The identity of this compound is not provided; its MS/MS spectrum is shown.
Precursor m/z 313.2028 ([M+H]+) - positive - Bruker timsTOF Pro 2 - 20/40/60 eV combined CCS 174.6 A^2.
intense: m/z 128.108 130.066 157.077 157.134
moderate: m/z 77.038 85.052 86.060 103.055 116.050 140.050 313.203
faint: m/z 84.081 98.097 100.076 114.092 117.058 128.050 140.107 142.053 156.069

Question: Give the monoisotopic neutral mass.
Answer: 312.1950
Question: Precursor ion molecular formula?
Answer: C18H25N4O+
Question: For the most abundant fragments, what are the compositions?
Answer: 157.134 C8H17N2O+; 157.077 C10H9N2+; 140.050 C10H6N+; 128.108 C7H14NO+; 77.038 C6H5+
Question: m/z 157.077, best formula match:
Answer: C10H9N2+
Question: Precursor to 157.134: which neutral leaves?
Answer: C10H8N2
Question: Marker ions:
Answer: 77.038 = phenyl
Question: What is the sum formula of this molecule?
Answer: C18H24N4O
Question: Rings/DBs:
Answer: 9
Question: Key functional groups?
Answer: secondary amine, tertiary amine, benzene ring, morpholine, pyrazole
Question: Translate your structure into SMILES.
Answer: C(NCc1c[nH]nc1-c1ccccc1)C1CN(C2CC2)CCO1
